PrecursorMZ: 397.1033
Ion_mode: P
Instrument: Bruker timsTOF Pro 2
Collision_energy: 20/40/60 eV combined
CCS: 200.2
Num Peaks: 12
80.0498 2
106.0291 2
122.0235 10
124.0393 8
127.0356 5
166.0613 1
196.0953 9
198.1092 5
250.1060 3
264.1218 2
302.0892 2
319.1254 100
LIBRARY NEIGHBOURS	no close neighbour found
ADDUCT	[M+H]+
CANDIDATE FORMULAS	C18H18F2N2O4S (+1.2 ppm), C11H18F5N4O4P (-6.5 ppm), C18H15F3N2O5 (+6.9 ppm), C11H19F3N2O10 (-8.0 ppm); 206 CHNOPSFCl formulas within 10 ppm
FORMULA	C18H18F2N2O4S
PRECURSOR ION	C18H19F2N2O4S+
FRAGMENTS	127.0356 C7H5F2+
SMILES	COCC(NS(=O)(=O)c1ccc2c(c1)C(=O)NCC2)c1ccc(F)c(F)c1
